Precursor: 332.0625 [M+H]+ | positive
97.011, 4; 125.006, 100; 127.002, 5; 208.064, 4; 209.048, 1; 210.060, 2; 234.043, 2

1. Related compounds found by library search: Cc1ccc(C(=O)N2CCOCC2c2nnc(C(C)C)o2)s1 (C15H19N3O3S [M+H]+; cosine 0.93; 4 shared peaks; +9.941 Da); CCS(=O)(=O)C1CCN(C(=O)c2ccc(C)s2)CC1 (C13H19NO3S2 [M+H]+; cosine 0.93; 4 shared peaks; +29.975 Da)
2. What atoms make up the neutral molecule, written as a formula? C16H14ClN3OS
3. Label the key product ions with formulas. 208.064 C10H11ClN3+, 125.006 C6H5OS+, 97.011 C5H5S+
4. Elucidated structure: Cc1cc(NC(=O)c2sccc2C)n(-c2cccc(Cl)c2)n1
5. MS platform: Bruker timsTOF Pro 2
6. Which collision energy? 40 eV
7. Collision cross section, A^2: 176.8
